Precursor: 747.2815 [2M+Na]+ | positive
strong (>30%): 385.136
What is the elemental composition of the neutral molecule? C19H23FN2O2S. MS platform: Bruker timsTOF Pro 2. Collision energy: 60 eV. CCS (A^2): 285.9.
